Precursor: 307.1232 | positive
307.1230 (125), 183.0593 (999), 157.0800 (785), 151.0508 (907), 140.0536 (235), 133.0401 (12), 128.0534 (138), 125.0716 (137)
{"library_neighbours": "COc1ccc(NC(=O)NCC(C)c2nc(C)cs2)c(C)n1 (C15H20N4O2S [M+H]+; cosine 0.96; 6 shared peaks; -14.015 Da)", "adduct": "[M+H]+", "formula": "C14H18N4O2S", "smiles": "Cc1csc(C(C)CNC(=O)Nc2c[nH]c(=O)c(C)c2)n1", "instrument": "Bruker timsTOF Pro 2", "collision_energy": "20 eV", "ccs": "174.5"}
